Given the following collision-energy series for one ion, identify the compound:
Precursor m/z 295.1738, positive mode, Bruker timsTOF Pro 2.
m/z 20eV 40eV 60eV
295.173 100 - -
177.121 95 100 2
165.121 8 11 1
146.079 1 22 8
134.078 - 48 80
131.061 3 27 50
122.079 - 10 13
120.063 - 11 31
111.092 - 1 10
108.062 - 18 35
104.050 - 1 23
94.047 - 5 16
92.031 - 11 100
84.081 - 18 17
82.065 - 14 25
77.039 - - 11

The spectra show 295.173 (C15H21F2N4+) as the strongest signal at low energy, with 92.031 (C3H4F2N+) taking its place at high energy.
Adduct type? [M+H]+. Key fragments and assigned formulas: 177.121 C8H15F2N2+, 165.121 C7H15F2N2+, 146.079 C7H10F2N+, 134.078 C6H10F2N+, 131.061 C8H7N2+, 122.079 C5H10F2N+, 120.063 C5H8F2N+, 111.092 C6H11N2+. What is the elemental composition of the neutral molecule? C15H20F2N4. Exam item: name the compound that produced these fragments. 2-{[4-(2,2-difluoroethyl)-1,4-diazepan-1-yl]methyl}-1H-1,3-benzodiazole. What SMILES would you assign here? FC(F)CN1CCCN(Cc2nc3ccccc3[nH]2)CC1.
